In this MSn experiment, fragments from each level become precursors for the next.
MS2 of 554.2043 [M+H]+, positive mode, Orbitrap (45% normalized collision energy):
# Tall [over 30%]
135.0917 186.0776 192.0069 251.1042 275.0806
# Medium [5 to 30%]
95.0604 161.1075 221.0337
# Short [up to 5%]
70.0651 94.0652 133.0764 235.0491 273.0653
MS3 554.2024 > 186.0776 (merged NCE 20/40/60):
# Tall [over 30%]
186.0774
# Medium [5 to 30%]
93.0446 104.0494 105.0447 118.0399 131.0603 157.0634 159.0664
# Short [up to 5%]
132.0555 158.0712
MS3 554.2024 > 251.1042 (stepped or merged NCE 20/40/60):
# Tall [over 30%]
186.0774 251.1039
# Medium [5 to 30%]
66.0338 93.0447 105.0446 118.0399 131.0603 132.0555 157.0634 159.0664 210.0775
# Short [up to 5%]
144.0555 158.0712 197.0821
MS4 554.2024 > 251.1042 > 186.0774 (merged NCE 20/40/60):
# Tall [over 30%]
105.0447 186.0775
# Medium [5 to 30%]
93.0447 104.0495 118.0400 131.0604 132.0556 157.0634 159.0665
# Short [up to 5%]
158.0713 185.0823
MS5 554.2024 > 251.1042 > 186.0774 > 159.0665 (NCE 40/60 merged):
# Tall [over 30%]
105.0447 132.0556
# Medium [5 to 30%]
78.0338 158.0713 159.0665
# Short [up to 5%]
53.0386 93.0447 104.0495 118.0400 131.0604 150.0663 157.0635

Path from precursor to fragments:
C26H24F4N9O+ -(C17H16F4N4O)-> C9H8N5+
1. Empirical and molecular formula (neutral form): C26H23F4N9O
2. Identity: Itacitinib
3. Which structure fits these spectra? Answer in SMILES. N#CCC1(n2cc(-c3ncnc4[nH]ccc34)cn2)CN(C2CCN(C(=O)c3ccnc(C(F)(F)F)c3F)CC2)C1
